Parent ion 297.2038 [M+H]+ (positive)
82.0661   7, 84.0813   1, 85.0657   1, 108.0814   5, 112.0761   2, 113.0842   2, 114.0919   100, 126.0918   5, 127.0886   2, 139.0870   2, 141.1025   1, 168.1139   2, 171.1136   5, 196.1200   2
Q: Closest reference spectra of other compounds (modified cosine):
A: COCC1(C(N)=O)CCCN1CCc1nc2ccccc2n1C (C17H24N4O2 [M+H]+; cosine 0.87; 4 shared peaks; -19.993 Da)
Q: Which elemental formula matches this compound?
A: C13H24N6O2
Q: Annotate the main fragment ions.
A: 171.1136 C8H15N2O2+, 126.0918 C7H12NO+, 114.0919 C6H12NO+, 108.0814 C7H10N+, 82.0661 C5H8N+
Q: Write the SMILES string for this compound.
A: n1nnc(CN2CCCC2(COC)C(N)=O)n1C(C)(C)C
Q: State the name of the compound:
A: 1-[(1-tert-butyl-1H-1,2,3,4-tetrazol-5-yl)methyl]-2-(methoxymethyl)pyrrolidine-2-carboxamide
Q: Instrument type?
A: Bruker timsTOF Pro 2
Q: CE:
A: 40 eV
Q: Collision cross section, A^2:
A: 167.4
